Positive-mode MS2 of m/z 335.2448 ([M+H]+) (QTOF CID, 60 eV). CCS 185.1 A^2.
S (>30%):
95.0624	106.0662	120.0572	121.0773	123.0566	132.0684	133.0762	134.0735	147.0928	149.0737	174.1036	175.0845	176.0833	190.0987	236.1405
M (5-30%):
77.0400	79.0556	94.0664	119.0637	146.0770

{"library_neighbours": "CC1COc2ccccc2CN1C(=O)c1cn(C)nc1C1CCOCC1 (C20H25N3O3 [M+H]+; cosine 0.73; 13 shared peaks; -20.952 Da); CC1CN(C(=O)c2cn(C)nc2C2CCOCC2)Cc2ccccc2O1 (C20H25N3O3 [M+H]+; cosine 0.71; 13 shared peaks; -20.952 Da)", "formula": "C18H30N4O2", "smiles": "C(CN1CCCCC1C)NC(=O)c1cn(C)nc1C1CCOCC1"}
